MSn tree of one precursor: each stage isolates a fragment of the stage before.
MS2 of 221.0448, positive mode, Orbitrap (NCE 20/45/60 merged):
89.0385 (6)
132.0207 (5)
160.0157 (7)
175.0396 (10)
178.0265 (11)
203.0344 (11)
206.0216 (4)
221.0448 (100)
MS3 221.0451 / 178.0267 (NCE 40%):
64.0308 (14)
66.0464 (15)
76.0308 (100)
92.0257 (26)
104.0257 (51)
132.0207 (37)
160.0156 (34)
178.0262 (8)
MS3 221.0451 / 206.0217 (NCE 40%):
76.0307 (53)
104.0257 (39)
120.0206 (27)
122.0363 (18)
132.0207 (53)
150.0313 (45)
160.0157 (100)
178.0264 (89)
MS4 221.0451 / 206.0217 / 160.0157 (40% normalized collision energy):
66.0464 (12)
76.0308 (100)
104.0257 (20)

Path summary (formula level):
C11H9O5+, minus C2H3O gives C9H6O4+
C11H9O5+, minus CH3 gives C10H6O5+, minus CH2O2 gives C9H4O3+
1. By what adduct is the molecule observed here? [M+H-H2O]+
2. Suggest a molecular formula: C11H10O6
3. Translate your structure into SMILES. C1COC(=O)c2c1cc(OC)c(C(=O)O)c2O
